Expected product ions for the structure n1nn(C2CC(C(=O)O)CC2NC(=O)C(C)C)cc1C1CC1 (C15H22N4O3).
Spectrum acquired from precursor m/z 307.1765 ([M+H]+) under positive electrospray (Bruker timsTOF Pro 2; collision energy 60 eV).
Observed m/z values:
144.078	2
128.071	13
120.081	2
119.075	3
118.063	3
117.058	5
110.071	7
108.081	4
82.066	100
80.049	6
70.052	3
Ion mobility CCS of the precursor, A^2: 243.4
